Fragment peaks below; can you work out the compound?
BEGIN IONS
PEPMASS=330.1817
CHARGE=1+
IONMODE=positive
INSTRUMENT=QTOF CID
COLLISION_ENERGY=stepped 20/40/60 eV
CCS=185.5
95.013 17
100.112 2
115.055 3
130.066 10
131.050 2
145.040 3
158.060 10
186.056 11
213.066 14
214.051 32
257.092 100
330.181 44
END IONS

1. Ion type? [M+H]+
2. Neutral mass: 329.1739
3. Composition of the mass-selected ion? C18H24N3O3+
4. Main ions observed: 257.092 C14H13N2O3+; 214.051 C12H8NO3+; 213.066 C12H9N2O2+; 186.056 C11H8NO2+; 158.060 C10H8NO+; 145.040 C8H5N2O+; 130.066 C9H8N+; 95.013 C5H3O2+
5. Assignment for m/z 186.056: C11H8NO2+
6. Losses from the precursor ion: C4H11N (diethylamine) to 257.092
7. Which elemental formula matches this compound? C18H23N3O3
8. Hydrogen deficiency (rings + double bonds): 9
9. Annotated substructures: amide, tertiary amine, benzene ring, furan
10. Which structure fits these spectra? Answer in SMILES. CCN(CC)CCNC(=O)c1cccc(NC(=O)c2ccco2)c1
